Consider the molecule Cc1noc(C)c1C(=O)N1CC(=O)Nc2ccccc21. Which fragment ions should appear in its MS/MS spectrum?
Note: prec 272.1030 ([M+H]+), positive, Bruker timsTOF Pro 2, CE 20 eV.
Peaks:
(82.0293,0.06);
(124.0400,1.00);
(147.0555,0.04);
(189.0669,0.08);
(226.0984,0.14);
(230.0927,0.03);
(244.1091,0.35);
(272.1039,0.39)
